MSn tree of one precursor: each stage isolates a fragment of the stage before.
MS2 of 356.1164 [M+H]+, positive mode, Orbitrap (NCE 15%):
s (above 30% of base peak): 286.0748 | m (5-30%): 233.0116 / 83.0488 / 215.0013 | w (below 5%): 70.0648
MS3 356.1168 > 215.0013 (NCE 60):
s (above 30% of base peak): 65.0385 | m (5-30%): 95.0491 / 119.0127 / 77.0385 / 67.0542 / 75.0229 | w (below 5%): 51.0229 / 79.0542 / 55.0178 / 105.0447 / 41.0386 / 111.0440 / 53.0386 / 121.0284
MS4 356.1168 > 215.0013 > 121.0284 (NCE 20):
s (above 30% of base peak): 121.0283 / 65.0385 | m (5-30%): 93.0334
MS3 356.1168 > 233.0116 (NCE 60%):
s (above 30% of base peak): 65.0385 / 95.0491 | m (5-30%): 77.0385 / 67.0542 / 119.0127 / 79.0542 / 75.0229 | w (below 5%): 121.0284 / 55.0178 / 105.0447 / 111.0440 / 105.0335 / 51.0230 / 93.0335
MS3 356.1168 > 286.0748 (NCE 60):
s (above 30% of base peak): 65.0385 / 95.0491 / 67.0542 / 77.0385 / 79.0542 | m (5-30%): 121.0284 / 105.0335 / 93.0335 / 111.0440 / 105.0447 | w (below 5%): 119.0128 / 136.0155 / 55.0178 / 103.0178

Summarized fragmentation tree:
C16H22NO6S+ -(C8H15NO)-> C8H7O5S+ -(CH2O3S)-> C7H5O2+
C16H22NO6S+ -(C4H6O)-> C12H16NO5S+
1. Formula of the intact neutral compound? C16H21NO6S
2. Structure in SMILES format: COc1cc(C(=O)O)ccc1S(=O)(=O)N(CC1CCOC1)C1CC1
